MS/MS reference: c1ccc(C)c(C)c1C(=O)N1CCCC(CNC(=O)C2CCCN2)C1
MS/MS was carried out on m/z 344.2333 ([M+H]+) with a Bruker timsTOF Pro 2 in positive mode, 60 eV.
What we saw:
| m/z | rel. int. | ion |
|---|---|---|
| 105.0709 | 999 | C8H9+ |
| 133.0655 | 571 | C9H9O+ |
| 79.0553 | 143 | C6H7+ |
| 77.0400 | 141 | C6H5+ |
| 103.0552 | 99 | C8H7+ |
| 70.0668 | 51 | C4H8N+ |
Collision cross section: 183.2
